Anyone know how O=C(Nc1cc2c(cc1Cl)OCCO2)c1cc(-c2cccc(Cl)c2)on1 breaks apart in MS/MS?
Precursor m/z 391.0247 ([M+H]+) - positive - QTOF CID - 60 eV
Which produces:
strong (>30%): 111.0003 128.9986 138.9953 150.0115
medium (5-30%): 94.0296 112.9796 123.0002 127.0432 140.9745 162.0106 184.0170 185.0245 189.0665 206.0012 217.0608 271.0279
